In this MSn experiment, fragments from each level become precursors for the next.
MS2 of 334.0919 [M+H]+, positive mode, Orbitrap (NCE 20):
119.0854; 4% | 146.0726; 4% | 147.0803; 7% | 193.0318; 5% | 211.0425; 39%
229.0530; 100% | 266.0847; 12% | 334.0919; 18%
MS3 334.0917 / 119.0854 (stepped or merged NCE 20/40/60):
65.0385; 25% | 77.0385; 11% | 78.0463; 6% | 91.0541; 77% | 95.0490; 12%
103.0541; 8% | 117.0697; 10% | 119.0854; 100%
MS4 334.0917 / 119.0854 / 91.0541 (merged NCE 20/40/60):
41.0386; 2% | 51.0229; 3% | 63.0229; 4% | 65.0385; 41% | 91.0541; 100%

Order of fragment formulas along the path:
C14H18F2NO4S+, minus C5H7F2NO4S gives C9H11+, minus C2H4 gives C7H7+
FORMULA	C14H17F2NO4S
SMILES	CC1(C)Cc2cccc(S(=O)(=O)N3CC(OC(F)F)C3)c2O1
